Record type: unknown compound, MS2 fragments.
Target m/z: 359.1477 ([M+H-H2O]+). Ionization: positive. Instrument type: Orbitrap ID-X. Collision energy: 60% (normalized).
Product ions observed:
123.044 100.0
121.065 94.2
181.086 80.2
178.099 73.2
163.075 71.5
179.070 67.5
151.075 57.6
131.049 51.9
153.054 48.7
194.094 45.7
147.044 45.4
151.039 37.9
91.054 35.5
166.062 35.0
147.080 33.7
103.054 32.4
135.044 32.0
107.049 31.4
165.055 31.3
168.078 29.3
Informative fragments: 121.065 = methoxybenzyl. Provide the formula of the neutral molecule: C20H24O7. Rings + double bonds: 9. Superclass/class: Benzenoids > Benzene and substituted derivatives > Benzoic acids and derivatives. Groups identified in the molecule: carboxylic acid; methoxy; benzene ring. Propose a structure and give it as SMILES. c1(OC)cc(CC(C)Oc2ccc(C(=O)O)cc2OC)cc(OC)c1OC. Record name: 3-methoxy-4-[1-(3,4,5-trimethoxyphenyl)propan-2-yloxy]benzoic acid.
